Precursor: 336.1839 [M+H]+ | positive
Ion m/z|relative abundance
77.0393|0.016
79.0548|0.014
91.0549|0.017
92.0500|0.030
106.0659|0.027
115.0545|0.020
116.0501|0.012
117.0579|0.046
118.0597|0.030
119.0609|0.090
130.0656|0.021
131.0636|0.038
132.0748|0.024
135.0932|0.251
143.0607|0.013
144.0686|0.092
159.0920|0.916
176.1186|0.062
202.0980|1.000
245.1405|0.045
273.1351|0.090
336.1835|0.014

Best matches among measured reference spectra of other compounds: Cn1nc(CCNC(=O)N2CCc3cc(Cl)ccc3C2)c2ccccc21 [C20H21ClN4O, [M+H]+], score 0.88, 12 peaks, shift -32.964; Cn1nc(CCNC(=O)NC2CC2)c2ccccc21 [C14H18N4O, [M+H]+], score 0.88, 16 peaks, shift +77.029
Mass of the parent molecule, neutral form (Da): 335.1758
Predicted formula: C16H22FN5O2
Can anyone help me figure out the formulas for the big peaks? 119.0609 C7H7N2+
2D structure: CC(NC(=O)NCCc1nn(C)c2ccccc12)C(=O)NCCF
Which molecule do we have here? N-(2-fluoroethyl)-2-({[2-(1-methyl-1H-indazol-3-yl)ethyl]carbamoyl}amino)propanamide
MS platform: Bruker timsTOF Pro 2
Energy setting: stepped 20/40/60 eV
CCS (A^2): 182.3
